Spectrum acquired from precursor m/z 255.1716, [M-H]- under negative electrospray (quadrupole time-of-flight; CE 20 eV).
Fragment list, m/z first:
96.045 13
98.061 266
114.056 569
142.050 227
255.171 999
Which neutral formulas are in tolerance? C13H24N2O3 (+0.7 ppm), C11H21FN6 (-9.0 ppm), C13H24F4 (-9.9 ppm). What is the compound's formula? C13H24N2O3. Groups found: carboxylic acid; amide; tertiary amine; piperidine. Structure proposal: CCC1CCCCN1C(=O)CN(C)C(C)C(=O)O.
